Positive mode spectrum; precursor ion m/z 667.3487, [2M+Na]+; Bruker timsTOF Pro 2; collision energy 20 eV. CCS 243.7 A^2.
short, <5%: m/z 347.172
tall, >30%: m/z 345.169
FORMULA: C19H22N4O
FRAGMENTS: 345.169 C19H22N4NaO+
